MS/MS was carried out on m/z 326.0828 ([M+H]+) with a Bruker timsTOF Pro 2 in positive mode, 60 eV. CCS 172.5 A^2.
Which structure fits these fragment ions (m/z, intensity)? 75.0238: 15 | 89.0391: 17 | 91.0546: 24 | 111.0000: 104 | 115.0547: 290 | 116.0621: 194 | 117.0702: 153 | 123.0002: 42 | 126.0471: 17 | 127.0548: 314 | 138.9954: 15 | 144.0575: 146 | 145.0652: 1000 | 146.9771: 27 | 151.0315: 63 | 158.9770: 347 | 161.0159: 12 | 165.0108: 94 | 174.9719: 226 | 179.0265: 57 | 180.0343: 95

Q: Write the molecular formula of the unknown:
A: C15H17Cl2N3O
Q: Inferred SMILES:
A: Clc1ccc2c(c1Cl)OCCCC2NCCn1cccn1
Q: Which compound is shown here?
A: 8,9-dichloro-N-[2-(1H-pyrazol-1-yl)ethyl]-2,3,4,5-tetrahydro-1-benzoxepin-5-amine
